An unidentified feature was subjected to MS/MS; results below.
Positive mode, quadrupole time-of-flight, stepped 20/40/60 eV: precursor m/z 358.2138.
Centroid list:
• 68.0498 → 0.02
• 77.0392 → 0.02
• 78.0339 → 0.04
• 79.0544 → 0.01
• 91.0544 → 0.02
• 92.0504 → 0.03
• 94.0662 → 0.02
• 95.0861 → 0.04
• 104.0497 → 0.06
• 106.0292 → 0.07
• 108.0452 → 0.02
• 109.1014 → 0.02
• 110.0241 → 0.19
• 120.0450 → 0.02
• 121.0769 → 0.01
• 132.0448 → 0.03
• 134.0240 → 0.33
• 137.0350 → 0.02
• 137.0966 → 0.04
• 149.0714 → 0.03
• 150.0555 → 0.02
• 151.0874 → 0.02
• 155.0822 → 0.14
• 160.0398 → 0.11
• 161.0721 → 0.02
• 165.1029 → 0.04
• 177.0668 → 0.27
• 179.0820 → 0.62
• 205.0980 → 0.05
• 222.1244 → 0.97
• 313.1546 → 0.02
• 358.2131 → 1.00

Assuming [M+H]+, what neutral mass results? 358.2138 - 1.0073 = 357.2065 Da.
10 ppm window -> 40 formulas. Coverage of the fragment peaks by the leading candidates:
C20H27N3O3 +3.6 ppm, 97%
C14H28N7O2P +6.5 ppm, 96%
C13H24FN9O2 +7.9 ppm, 94%
Rather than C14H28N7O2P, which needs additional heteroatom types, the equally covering C20H27N3O3 is selected (+3.6 ppm, RDBE 9).
The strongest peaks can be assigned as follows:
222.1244 C11H16N3O2+, loss of C9H12O
179.0820 C9H11N2O2+, loss of C11H17NO
177.0668 C9H9N2O2+, loss of C11H19NO
160.0398 C9H6NO2+, loss of C11H22N2O
155.0822 C7H11N2O2+, loss of C13H17NO
134.0240 C7H4NO2+, loss of C13H24N2O
110.0241 C5H4NO2+, loss of C15H24N2O
106.0292 C6H4NO+, loss of C14H24N2O2
104.0497 C7H6N+, loss of C13H22N2O3
Substructures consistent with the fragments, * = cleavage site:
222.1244 *N1CC2CC1C2c1ocnc1C(=O)N(C)C
155.0822 *C(*)c1ocnc1C(=O)N(C)C
106.0292 *C(=O)N1CC2CC1C2*
Taken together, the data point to 5-[2-(3,3-dicyclopropylpropanoyl)-2-azabicyclo[2.1.1]hexan-5-yl]-N,N-dimethyl-1,3-oxazole-4-carboxamide (C20H27N3O3; CN(C)C(=O)c1ncoc1C1C2CC1N(C(=O)CC(C1CC1)C1CC1)C2).
